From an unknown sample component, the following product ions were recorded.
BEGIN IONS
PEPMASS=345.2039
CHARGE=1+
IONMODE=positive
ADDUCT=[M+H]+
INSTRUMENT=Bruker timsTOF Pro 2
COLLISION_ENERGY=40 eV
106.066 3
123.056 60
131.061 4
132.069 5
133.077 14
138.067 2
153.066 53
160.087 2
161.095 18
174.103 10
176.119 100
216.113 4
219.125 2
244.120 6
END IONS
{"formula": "C17H24N6O2", "smiles": "COCc1nn(C)cc1C(=O)N1CCCC1c1ccc(N(C)C)nn1"}
